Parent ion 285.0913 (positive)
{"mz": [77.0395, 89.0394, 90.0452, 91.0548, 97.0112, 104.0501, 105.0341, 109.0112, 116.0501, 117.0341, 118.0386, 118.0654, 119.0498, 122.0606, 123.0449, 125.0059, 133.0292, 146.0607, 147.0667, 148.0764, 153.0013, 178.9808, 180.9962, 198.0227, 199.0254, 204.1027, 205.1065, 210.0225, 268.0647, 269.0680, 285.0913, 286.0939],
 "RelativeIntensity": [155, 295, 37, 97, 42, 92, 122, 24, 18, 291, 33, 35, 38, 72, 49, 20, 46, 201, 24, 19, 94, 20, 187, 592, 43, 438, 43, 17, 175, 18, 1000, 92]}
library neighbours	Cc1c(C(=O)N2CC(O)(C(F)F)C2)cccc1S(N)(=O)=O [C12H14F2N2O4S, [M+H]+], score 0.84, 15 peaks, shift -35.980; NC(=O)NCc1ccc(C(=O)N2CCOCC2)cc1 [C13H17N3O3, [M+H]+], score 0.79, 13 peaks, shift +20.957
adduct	[M+H]+
candidate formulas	C12H14ClFN4O (0.0 ppm), C12H16N2O4S (+3.3 ppm), C7H17ClN6O2S (+6.3 ppm), C13H17O5P (+9.4 ppm); 40 CHNOPSFCl formulas within 10 ppm
formula	C12H16N2O4S
fragments	204.1027 C12H14NO2+, 198.0227 C8H8NO3S+, 146.0607 C9H8NO+, 117.0341 C8H5O+, 89.0394 C7H5+
groups	amide; alcohol; sulfonamide; benzene ring
smiles	Cc1c(C(=O)N2CC(C)(O)C2)cccc1S(N)(=O)=O
instrument	Bruker timsTOF Pro 2
collision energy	20/40/60 eV combined
